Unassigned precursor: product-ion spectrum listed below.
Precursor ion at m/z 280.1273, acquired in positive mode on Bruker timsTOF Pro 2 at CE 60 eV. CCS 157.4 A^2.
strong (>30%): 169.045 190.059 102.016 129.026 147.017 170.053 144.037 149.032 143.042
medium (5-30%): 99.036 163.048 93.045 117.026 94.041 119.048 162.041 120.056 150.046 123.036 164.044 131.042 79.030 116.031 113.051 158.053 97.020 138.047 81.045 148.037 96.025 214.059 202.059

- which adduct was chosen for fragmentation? [M+H]+
- Molecular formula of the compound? C11H16F3N3O2
- Output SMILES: c1(C(F)(F)F)ccnc(N(C)CC(C)(CO)CO)n1
